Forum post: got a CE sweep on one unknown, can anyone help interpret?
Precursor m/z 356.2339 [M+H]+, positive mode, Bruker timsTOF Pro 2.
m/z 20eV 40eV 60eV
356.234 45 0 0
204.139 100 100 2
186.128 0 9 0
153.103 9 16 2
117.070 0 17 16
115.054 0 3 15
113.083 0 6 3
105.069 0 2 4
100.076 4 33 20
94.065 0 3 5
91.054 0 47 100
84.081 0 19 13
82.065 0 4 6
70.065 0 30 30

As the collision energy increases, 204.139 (C13H18NO+) gives way to 91.054 (C7H7+) as the dominant ion.
Deduce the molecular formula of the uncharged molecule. C21H29N3O2. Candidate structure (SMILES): CN(C)Cc1cc(OC2CCN(CC(O)Cc3ccccc3)C2)ccn1.
